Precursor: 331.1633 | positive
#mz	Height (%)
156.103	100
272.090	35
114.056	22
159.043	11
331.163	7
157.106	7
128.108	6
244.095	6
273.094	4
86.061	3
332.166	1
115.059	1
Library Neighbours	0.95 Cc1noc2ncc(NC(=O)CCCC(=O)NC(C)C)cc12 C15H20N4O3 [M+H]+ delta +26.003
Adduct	[M+H]+
Formula	C16H21F3N2O2
Fragments	272.090 C13H13F3NO2+; 156.103 C8H14NO2+; 114.056 C5H8NO2+
Smiles	CC(C)NC(=O)CCCC(=O)NC(c1ccccc1)C(F)(F)F
Instrument	Bruker timsTOF Pro 2
Collision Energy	20 eV
Ccs	180.5
